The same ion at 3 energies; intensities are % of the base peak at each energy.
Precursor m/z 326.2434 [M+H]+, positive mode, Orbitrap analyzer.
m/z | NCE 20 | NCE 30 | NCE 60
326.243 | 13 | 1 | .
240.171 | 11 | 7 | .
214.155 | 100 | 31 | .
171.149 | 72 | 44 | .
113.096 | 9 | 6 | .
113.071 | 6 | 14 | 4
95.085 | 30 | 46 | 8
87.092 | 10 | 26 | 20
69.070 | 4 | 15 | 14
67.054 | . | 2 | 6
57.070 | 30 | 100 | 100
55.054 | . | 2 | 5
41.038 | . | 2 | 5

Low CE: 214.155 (C10H20N3O2+) most intense. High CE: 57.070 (C4H9+) most intense.
Identify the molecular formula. C17H31N3O3
Structure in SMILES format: CC1(C)CC(NC(=O)N2CCN(C(=O)C(C)(C)C)CC2)CCO1
